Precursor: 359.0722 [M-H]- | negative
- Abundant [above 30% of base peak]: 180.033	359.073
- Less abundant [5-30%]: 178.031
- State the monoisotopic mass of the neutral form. 360.0789
- Formula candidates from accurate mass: C14H14F6O4 (-0.4 ppm), C17H14ClFN4O2 (+1.5 ppm), C16H19Cl2FN2O2 (-3.6 ppm), C12H15Cl2FN8 (+3.9 ppm), C13H10ClFN10 (+9.0 ppm); 134 CHNOPSFCl formulas within 10 ppm
- Formula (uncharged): C17H14ClFN4O2
- Which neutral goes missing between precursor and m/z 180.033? C9H6FNO2
- Substructures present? amide, benzene ring, imidazole, aryl fluoride, aryl chloride
- Can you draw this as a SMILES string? Cn1c(NC(=O)CNC(=O)c2ccccc2F)nc2cc(Cl)ccc21
- Which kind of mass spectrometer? Bruker timsTOF Pro 2
- Energy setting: 20 eV
- CCS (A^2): 188.2
